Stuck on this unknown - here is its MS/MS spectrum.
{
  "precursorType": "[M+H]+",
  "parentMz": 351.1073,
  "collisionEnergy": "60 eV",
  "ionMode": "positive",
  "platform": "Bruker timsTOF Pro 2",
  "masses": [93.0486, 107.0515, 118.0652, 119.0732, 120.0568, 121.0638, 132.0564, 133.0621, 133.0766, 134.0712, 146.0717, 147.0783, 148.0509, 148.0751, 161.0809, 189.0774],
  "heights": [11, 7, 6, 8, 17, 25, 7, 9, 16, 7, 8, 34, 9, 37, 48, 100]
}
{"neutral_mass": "350.0991", "precursor_ion": "C16H14F3N4O2+", "fragments": "189.0774 C9H9N4O+; 161.0809 C8H9N4+; 134.0712 C7H8N3+", "formula": "C16H13F3N4O2", "rdbe": "11", "groups": "amide; benzene ring; pyridine; pyrazole; trifluoromethyl", "smiles": "Cc1n[nH]c2ncc(NC(=O)COc3ccc(C(F)(F)F)cc3)cc12", "name": "N-{3-methyl-1H-pyrazolo[3,4-b]pyridin-5-yl}-2-[4-(trifluoromethyl)phenoxy]acetamide"}
